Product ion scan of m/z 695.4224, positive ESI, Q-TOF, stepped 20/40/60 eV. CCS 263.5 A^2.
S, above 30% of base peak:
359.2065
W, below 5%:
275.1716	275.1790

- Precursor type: [2M+Na]+
- Empirical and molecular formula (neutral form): C17H28N4O3
- Formula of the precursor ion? C34H56N8NaO6+
- Assign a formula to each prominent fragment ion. 359.2065 C17H28N4NaO3+
